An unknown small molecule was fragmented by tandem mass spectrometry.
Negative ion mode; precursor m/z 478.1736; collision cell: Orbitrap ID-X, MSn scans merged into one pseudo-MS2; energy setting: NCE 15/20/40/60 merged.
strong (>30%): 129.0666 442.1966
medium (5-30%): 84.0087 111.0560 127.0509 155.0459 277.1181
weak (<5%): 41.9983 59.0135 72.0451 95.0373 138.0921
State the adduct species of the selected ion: [M+Cl]-. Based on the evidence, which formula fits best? C23H29N3O6. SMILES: Cc1cc(C(C(=O)N2CC(O)CC2C(=O)NC(CC(=O)O)c2ccccc2)C(C)C)on1. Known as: VHL Ligand 8.
